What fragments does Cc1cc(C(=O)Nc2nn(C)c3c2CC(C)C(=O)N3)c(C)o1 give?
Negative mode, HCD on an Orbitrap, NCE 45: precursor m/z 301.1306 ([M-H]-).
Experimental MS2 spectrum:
MZ        Abund     Annotation
72.0447   10        C3H6NO-
95.0493   18        C6H7O-
121.0286  3         C7H5O2-
123.0666  28        C5H7N4-
125.0710  5
150.0661  6         C7H8N3O-
164.0692  9         C7H8N4O-
179.0923  100       C8H11N4O-
259.1176  3         C13H15N4O2-
286.1048  4         C14H14N4O3-
